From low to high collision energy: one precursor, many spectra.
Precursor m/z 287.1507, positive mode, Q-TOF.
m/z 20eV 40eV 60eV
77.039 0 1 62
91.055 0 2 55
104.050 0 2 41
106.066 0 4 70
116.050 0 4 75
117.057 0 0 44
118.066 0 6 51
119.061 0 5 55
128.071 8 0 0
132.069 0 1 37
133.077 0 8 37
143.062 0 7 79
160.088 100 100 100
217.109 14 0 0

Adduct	[M+H]+
Formula	C15H18N4O2
Smiles	CCCC(=O)NCC(=O)Nc1ccn(-c2ccccc2)n1
